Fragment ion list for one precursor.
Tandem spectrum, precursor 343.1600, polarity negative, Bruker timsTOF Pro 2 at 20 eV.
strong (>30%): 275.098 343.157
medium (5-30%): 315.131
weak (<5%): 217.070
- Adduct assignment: [M-H]-
- Formula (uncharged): C18H24N4OS
- Structural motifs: amide; thioether; benzene ring
- Structure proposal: CCn1cnnc1CNC(=O)c1cc(C)ccc1SC1CCCC1
